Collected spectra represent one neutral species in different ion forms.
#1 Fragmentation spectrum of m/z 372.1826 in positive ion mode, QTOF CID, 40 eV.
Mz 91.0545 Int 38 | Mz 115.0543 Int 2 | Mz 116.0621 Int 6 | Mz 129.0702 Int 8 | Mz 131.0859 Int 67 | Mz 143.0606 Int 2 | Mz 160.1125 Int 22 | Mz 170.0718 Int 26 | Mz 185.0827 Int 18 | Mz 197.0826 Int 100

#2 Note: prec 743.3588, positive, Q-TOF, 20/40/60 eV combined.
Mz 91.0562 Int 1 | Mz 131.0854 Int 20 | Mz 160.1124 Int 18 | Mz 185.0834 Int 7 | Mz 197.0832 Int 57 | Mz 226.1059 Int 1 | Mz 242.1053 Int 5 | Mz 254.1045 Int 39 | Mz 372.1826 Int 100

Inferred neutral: 371.1753 from 372.1826 as [M+H]+; 371.1758 from 743.3588 as [2M+H]+
Q: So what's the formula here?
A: C22H21N5O
Q: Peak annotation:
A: from the [M+H]+ precursor, 197.0826 C11H9N4+; 170.0718 C10H8N3+; 160.1125 C11H14N+; 131.0859 C10H11+; 91.0545 C7H7+
Q: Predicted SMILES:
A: N#Cc1cnn(-c2ccccc2)c1NC(=O)CN1CCC1Cc1ccccc1
